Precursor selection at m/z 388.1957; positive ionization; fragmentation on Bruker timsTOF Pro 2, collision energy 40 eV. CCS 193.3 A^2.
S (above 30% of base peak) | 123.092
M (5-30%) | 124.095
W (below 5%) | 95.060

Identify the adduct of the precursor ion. [M+H]+. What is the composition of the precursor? C17H25F3N5O2+. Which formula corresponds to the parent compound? C17H24F3N5O2. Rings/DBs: 7. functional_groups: methoxy; tertiary amine; piperidine; pyrazole; trifluoromethyl. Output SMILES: CCc1nn(C)cc1CN1CCC(OC)(c2nc(CC(F)(F)F)no2)CC1.
